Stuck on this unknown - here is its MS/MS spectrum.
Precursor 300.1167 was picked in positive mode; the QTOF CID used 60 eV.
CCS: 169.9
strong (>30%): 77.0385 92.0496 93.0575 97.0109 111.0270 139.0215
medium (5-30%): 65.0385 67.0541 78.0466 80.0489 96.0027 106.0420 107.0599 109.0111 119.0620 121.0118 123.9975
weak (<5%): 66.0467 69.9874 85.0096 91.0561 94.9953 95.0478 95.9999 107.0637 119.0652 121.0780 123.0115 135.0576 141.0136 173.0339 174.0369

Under [M+H]+, neutral M equals 300.1167 - 1.0073 = 299.1094 Da.
10 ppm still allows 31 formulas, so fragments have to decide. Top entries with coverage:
C16H17N3OS +0.6 ppm, 99%
C13H18FN3O2S -3.2 ppm, 99%
C9H14FN9S +5.8 ppm, 99%
C16H17N3OS and C9H14FN9S explain the fragments about equally well. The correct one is C16H17N3OS (+0.6 ppm, RDBE 10).
Candidate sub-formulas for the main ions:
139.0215 C7H7OS+, loss of C9H11N3
121.0118 C7H5S+, loss of C9H13N3O
111.0270 C6H7S+, loss of C10H11N3O
109.0111 C6H5S+, loss of C10H13N3O
107.0599 C6H7N2+, loss of C10H11NOS
97.0109 C5H5S+, loss of C11H13N3O
93.0575 C6H7N+, loss of C10H11N2OS
92.0496 C6H6N+, loss of C10H12N2OS
77.0385 C6H5+, loss of C10H13N3OS
Suggested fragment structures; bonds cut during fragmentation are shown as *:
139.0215 *C(=O)c1sccc1CC
111.0270 *c1sccc1CC
109.0111 *c1sccc1CC
107.0599 *N(*)Cc1cccnc1
Identification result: N-(2-cyanoethyl)-3-ethyl-N-[(pyridin-3-yl)methyl]thiophene-2-carboxamide (C16H17N3OS) with SMILES CCc1ccsc1C(=O)N(CCC#N)Cc1cccnc1.
